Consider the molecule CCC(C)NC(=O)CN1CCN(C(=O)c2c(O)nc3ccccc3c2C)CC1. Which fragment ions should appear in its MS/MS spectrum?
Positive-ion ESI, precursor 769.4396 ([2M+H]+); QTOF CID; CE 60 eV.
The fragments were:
Ion m/z = 99.092, 186.055, 200.177, 284.139, 385.222
height = 7, 36, 8, 100, 98
CCS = 283.9
